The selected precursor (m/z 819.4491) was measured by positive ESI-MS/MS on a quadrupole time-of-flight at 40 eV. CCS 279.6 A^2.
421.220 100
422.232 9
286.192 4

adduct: [2M+Na]+
formula: C22H30N4O3
fragments: 421.220 C22H30N4NaO3+; 286.192 C17H24N3O+
smiles: c1(C(N)=O)c[nH]c(C(=O)N2CCC(C3(NC(=O)CC4CC4C4CC4)CC3)CC2)c1
